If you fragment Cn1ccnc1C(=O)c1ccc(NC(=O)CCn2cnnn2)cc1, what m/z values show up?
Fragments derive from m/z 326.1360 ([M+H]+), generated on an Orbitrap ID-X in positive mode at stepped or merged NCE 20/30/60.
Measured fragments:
# Ion m/z, Abundance, ion
83.060, 17, C4H7N2+
120.044, 80, C7H6NO+
127.050, 100, 
132.044, 20, C8H6NO+
145.040, 21, 
157.076, 12, C10H9N2+
202.097, 66, C11H12N3O+
216.077, 26, C11H10N3O2+
228.077, 17, C12H10N3O2+
256.109, 12, C14H14N3O2+
298.130, 31, 
326.136, 32, C15H16N7O2+
